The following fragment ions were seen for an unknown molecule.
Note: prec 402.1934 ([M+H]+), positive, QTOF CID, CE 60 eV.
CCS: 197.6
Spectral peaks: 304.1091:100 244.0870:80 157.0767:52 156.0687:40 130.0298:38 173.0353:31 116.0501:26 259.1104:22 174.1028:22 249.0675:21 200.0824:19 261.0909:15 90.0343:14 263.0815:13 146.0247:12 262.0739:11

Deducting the [M+H]+ adduct from the precursor gives 402.1934 - 1.0073 = 401.1861 Da.
Within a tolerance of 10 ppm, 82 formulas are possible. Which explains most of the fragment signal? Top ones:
C14H25FN9O2P +2.1 ppm, 93%
C23H23N5O2 +2.4 ppm, 100%
C15H27N7O4S +4.0 ppm, 83%
C18H24ClN9 +4.5 ppm, 78%
Chosen: C23H23N5O2. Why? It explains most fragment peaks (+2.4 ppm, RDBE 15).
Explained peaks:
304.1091 C18H14N3O2+, loss of C5H10N2
244.0870 C16H10N3+, loss of C7H14N2O2
157.0767 C10H9N2+, loss of C13H15N3O2
156.0687 C10H8N2+, loss of C13H16N3O2
130.0298 C8H4NO+, loss of C15H20N4O
Substructure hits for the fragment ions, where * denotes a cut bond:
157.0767 *c1cccc(-c2nccn2C)c1
156.0687 *c1cccc(-c2nccn2C)c1
This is 2-(3-tert-butyl-1,2,4-oxadiazol-5-yl)-N-[3-(1-methyl-1H-imidazol-2-yl)phenyl]benzamide (C23H23N5O2): Cn1ccnc1-c1cccc(NC(=O)c2ccccc2-c2nc(C(C)(C)C)no2)c1
